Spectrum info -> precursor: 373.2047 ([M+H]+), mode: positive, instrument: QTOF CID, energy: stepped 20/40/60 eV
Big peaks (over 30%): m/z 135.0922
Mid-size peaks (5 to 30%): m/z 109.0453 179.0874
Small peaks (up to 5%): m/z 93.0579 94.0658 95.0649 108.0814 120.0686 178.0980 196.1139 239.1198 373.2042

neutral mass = 372.1962
formula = C20H25FN4O2
rdbe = 10
groups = urea, benzene ring, pyrazole, aryl fluoride
smiles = Cn1ncc2c1CCCC2NC(=O)NC(c1ccc(F)cc1)C1CCCO1
